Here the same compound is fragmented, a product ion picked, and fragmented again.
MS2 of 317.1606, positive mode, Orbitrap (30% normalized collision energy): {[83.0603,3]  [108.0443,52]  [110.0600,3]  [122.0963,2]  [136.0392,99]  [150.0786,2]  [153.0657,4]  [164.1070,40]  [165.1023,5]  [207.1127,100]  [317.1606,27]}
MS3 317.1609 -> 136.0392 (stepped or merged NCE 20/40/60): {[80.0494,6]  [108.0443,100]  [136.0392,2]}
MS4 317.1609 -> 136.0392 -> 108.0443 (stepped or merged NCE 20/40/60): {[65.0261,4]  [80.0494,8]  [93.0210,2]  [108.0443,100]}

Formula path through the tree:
C16H21N4O3+ -(C9H15N3O)-> C7H6NO2+ -(CO)-> C6H6NO+
Question: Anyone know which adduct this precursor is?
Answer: [M+H]+
Question: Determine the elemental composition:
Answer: C16H20N4O3
Question: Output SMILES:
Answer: CC(C)C(NC(=O)c1cccc(=O)n1C)c1nc(C2CC2)no1
